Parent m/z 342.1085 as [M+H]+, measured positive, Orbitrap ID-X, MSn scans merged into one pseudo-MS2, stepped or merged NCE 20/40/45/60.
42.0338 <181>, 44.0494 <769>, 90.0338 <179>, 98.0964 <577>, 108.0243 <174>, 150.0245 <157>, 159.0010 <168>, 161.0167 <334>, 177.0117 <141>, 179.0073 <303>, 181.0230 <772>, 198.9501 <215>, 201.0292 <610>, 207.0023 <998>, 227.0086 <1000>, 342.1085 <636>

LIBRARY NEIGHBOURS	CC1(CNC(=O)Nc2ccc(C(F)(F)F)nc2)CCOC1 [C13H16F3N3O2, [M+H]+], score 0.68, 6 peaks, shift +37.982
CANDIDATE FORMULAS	C16H21FNO2PS (-0.7 ppm), C15H17F2N3O2S (+0.8 ppm), C20H14F3NO (-4.5 ppm); 40 CHNOPSFCl formulas within 5 ppm
FORMULA	C15H17F2N3O2S
PRECURSOR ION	C15H18F2N3O2S+
SMILES	CN(CC1(C)COC1)C(=O)Nc1cccc2nc(C(F)F)sc12
